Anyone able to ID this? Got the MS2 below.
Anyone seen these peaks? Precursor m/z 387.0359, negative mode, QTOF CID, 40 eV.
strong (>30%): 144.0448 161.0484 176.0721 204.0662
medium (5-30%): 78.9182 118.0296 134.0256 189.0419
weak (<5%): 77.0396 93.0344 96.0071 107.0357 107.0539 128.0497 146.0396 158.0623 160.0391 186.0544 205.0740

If [M-H]- is correct, the neutral compound is 387.0359 + 1.0073 = 388.0432 Da.
The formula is C18H17BrN2O3 (+2.4 ppm, RDBE 11).
How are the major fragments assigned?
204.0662 C11H10NO3-, loss of C7H6BrN
189.0419 C10H7NO3-, loss of C8H9BrN
176.0721 C10H10NO2-, loss of C8H6BrNO
161.0484 C9H7NO2-, loss of C9H9BrNO
144.0448 C9H6NO-, loss of C9H10BrNO2
118.0296 C7H4NO-, loss of C11H12BrNO2
78.9182 Br-, loss of C18H16N2O3; bromide
Interpreted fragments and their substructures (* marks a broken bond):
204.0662 *C(=O)CC(*)C(=O)Nc1ccccc1OC
161.0484 *C(*)C(=O)Nc1ccccc1OC
118.0296 *C(=O)Nc1ccccc1*
Structure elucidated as O=C1CC(C(=O)Nc2ccccc2OC)CN1c1ccccc1Br; its formula is C18H17BrN2O3.
